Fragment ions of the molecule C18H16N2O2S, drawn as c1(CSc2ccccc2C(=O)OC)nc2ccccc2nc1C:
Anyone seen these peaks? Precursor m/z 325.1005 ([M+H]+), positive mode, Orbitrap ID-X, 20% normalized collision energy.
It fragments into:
157.076 76 C10H9N2+
158.084 40 C10H10N2+
175.087 88
293.075 999 C17H13N2OS+
307.090 39 C18H15N2OS+
325.101 289 C18H17N2O2S+
